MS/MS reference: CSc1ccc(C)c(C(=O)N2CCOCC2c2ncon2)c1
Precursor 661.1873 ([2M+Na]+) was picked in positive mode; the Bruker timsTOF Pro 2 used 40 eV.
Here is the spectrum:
strong (>30%): 342.088 [C15H17N3NaO3S+]
weak (<5%): 165.037 [C9H9OS+] 166.043
Ion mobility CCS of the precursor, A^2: 247.3
